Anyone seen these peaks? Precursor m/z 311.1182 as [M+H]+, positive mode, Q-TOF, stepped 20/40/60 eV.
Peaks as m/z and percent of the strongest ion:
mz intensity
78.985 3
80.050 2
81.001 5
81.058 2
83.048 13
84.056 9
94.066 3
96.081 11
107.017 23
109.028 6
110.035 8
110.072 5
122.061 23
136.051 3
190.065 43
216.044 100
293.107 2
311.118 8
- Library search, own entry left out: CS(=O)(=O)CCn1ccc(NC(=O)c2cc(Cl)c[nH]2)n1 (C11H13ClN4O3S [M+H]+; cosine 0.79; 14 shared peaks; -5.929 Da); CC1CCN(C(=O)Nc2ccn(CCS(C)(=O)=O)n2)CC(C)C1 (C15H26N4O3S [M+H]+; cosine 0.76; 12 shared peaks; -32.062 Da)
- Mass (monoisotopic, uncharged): 310.1100
- Candidate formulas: C12H23ClN2O3S (-2.8 ppm), C13H18N4O3S (+3.1 ppm), C10H19F5N2OS (-9.4 ppm); 46 CHNOPSFCl formulas within 10 ppm
- Give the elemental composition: C13H18N4O3S
- Identify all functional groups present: amide; sulfone; pyrazole
- Elucidated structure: Cc1cc(C)c(C(=O)Nc2ccn(CCS(C)(=O)=O)n2)[nH]1
- Putative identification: N-[1-(2-methanesulfonylethyl)-1H-pyrazol-3-yl]-3,5-dimethyl-1H-pyrrole-2-carboxamide
